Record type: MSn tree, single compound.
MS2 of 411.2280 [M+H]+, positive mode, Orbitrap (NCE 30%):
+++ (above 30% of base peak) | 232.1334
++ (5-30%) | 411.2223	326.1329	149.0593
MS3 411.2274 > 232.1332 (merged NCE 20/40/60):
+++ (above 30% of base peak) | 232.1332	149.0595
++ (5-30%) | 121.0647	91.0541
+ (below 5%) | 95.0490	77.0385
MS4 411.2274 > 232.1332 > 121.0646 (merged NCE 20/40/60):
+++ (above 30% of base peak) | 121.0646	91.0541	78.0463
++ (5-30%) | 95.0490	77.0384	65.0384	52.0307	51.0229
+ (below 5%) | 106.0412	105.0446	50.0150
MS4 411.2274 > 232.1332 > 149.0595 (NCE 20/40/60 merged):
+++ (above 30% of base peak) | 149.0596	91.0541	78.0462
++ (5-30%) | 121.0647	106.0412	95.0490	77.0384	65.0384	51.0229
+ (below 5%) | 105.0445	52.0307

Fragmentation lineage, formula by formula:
C24H31N2O4+ -(C10H13NO2)-> C14H18NO2+ -(C6H9NO)-> C8H9O+
C24H31N2O4+ -(C10H13NO2)-> C14H18NO2+ -(C5H9N)-> C9H9O2+
What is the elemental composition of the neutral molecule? C24H30N2O4
Connectivity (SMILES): COc1ccc(C(=O)N2CCCC2COc2ccc(C(=O)NC(C)C)cc2)c(C)c1
Identify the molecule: 4-{[1-(4-METHOXY-2-METHYLBENZOYL)PYRROLIDIN-2-YL]METHOXY}-N-(PROPAN-2-YL)BENZAMIDE
